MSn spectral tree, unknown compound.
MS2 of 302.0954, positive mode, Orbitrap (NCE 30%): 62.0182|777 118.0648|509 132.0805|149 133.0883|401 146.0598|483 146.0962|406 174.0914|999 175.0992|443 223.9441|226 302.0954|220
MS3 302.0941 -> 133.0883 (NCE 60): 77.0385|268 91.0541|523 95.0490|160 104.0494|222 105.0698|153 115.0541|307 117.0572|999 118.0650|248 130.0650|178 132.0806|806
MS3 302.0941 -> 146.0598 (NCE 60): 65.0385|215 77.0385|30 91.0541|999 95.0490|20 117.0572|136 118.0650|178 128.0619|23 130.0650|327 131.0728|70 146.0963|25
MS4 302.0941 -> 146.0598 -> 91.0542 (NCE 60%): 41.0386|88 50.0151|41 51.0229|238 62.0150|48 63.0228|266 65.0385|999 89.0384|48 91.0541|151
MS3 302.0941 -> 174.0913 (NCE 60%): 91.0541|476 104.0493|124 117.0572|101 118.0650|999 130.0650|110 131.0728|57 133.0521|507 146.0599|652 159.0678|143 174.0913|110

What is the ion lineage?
C17H17ClNO2+ -(C8H6ClO2)-> C9H11N+
C17H17ClNO2+ -(C8H9ClO)-> C9H8NO+ -(C2HNO)-> C7H7+
C17H17ClNO2+ -(C6H5ClO)-> C11H12NO+
{"adduct": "[M+H]+", "formula": "C17H16ClNO2", "smiles": "O=C(COc1ccccc1Cl)N1CCCc2ccccc21"}
